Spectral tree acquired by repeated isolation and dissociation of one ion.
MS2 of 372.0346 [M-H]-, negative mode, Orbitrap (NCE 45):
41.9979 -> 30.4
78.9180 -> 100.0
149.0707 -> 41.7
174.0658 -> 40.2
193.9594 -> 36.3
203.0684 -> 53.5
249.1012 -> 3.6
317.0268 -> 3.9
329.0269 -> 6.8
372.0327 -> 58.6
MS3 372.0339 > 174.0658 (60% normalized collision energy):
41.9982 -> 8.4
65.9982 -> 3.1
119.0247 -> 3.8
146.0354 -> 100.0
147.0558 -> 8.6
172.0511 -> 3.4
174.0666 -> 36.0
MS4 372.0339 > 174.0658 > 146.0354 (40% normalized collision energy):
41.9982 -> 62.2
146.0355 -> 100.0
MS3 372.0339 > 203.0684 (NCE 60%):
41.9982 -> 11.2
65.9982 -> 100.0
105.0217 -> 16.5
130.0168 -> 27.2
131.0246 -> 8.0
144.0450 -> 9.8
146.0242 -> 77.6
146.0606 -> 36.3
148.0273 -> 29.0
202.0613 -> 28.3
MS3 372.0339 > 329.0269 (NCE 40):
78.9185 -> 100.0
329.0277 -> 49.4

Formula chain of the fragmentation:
C17H15BrN3O2- -(CHNO)-> C16H14BrN2O-
Question: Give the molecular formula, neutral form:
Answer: C17H16BrN3O2
Question: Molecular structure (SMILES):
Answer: O=c1[nH]n2c(=O)c3c([nH]c2c1Cc1cccc(Br)c1)CCCC3
